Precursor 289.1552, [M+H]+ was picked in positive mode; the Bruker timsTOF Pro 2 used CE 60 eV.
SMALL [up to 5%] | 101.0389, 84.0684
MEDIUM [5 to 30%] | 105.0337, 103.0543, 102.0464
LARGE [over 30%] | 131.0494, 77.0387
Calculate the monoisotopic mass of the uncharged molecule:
288.1474
Looking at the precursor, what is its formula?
C16H21N2O3+
List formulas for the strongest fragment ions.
131.0494 C9H7O+; 103.0543 C8H7+; 102.0464 C8H6+; 77.0387 C6H5+
Propose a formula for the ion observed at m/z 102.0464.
C8H6+
The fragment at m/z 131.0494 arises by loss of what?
C7H14N2O2
Which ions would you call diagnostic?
77.0387 = phenyl
Elemental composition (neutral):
C16H20N2O3
Number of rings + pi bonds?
8
functional_groups:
carboxylic acid, tertiary amine, benzene ring, piperazine, furan
SMILES:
O=C(O)CCN1CCN(Cc2cc3ccccc3o2)CC1
Common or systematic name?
3-{4-[(1-benzofuran-2-yl)methyl]piperazin-1-yl}propanoic acid
